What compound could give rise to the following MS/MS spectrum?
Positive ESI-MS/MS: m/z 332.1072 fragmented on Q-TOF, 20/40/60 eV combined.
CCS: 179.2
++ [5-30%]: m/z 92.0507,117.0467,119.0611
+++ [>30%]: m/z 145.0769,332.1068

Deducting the [M+H]+ adduct from the precursor gives 332.1072 - 1.0073 = 331.0999 Da.
Accurate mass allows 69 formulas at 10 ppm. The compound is C16H17N3O3S (+2.6 ppm, 10 rings plus double bonds).
Fragment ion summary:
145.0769 C9H9N2+, loss of C7H9NO3S
119.0611 C7H7N2+, loss of C9H11NO3S
Cleaved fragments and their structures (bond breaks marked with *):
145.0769 *Cc1cn2c(C)cccc2n1
119.0611 *c1cn2c(*)cccc2n1
It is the C16H17N3O3S compound drawn as COc1ccc(S(=O)(=O)NCc2cn3c(C)cccc3n2)cc1.
